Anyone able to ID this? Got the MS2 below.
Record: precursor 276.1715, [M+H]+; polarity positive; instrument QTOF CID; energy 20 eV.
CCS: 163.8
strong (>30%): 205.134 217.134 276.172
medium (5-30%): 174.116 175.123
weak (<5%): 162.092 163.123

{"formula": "C15H21N3O2", "smiles": "C1CN(c2ccccc2CNC(C)=O)CCN1C(C)=O"}
